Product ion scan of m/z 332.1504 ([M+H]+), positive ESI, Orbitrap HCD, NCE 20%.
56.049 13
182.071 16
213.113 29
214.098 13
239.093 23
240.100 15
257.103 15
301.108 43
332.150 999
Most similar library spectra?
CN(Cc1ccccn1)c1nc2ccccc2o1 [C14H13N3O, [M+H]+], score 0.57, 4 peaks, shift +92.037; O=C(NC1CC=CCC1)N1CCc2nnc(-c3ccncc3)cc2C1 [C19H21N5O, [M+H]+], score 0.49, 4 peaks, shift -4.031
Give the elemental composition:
C19H17N5O
Give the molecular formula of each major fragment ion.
301.108 C18H13N4O+
Identify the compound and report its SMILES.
Cc1c(N=Cc2nc3ccccc3[nH]2)c(=O)n(-c2ccccc2)n1C
